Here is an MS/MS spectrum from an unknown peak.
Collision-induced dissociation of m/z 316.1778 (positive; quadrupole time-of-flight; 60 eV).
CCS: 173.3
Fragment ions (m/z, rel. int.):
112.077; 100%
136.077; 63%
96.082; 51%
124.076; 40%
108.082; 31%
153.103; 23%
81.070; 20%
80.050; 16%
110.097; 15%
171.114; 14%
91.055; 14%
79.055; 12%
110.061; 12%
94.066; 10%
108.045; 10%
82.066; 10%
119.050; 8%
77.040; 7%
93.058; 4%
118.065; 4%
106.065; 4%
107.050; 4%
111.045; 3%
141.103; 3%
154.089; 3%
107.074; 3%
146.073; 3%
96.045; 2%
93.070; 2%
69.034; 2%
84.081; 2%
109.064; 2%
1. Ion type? [M+H]+
2. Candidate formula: C16H21N5O2
3. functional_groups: amide; alcohol; tertiary amine; benzene ring; piperidine
4. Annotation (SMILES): NC(=O)CC1(O)CCCN(Cc2nncn2-c2ccccc2)C1
